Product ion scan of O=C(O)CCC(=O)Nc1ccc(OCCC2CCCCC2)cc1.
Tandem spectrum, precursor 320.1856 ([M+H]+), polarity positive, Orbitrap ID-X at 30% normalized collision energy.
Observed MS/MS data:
strong (>30%): 69.070 [C5H9+] 192.066 [C10H10NO3+] 220.170 [C14H22NO+] 302.175 [C18H24NO3+]
medium (5-30%): 101.023 [C4H5O3+] 110.060 [C6H8NO+] 111.117 [C8H15+]
weak (<5%): 55.054 [C4H7+] 164.071 [C9H10NO2+]
